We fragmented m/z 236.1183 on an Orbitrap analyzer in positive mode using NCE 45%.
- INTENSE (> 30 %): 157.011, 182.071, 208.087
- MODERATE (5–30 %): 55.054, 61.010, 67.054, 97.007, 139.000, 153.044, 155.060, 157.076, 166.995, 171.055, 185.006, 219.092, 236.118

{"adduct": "[M+H-H2O]+", "formula": "C15H15N3O", "groups": "alcohol; aniline nitrogen; nitrile; benzene ring; pyridine; piperidine", "smiles": "N#Cc1cc2ccccc2nc1N1CCC(O)CC1"}
